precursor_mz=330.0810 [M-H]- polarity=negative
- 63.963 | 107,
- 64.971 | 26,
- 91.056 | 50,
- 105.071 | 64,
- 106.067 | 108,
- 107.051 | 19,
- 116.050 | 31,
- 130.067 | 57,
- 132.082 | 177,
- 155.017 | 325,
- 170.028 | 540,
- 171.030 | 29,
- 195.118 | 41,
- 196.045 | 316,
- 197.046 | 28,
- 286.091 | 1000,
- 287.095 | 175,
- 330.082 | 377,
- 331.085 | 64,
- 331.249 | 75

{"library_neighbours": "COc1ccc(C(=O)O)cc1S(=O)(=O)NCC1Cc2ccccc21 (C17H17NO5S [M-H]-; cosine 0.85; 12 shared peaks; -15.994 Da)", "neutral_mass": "331.0878", "candidate_formulas": "C17H17NO4S (+1.4 ppm), C18H10FN5O (+4.0 ppm), C14H16ClF2N3O2 (-4.9 ppm), C18H18FNS2 (+5.5 ppm), C13H17NO9 (-6.2 ppm); 67 CHNOPSFCl formulas within 10 ppm", "formula": "C17H17NO4S", "fragments": "286.091 C16H16NO2S-, 196.045 C9H10NO2S-, 170.028 C7H8NO2S-, 155.017 C7H7O2S-, 132.082 C9H10N-, 130.067 C9H8N-, 105.071 C8H9-, 63.963 O2S-", "neutral_losses": "CO2 (carbon dioxide) to 286.091", "smiles": "c1c(S(=O)(=O)NCC2Cc3ccccc32)ccc(C)c1C(=O)O", "instrument": "Bruker timsTOF Pro 2", "collision_energy": "20/40/60 eV combined", "ccs": "177.4"}
